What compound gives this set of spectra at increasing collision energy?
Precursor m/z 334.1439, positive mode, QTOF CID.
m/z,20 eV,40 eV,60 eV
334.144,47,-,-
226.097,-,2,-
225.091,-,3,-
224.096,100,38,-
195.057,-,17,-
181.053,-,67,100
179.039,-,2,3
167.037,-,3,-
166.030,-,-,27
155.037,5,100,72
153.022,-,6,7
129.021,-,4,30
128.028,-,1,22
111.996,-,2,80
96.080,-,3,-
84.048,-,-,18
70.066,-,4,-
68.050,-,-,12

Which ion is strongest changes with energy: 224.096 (C11H15ClN3+) at the low end, 181.053 (C9H10ClN2+) at the high end.
- Adduct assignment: [M+H]+
- Determine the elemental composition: C16H20ClN5O
- Proposed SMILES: Cc1cc(O)nc(C(C)N2CCN(c3ncccc3Cl)CC2)n1
